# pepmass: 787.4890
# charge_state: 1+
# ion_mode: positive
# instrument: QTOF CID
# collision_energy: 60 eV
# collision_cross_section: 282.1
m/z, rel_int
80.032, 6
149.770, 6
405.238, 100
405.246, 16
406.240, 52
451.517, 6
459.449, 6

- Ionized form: [2M+Na]+
- Uncharged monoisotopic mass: 382.2481
- Composition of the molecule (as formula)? C21H30N6O
- RDBE: 10
- Please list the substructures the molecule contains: amide, tertiary amine, pyridine, pyrrolidine, pyrimidine
- Write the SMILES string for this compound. n1c(C(=O)N(C)Cc2ccc(C)cn2)nc(C)c(C)c1N1CCC(N(C)C)C1
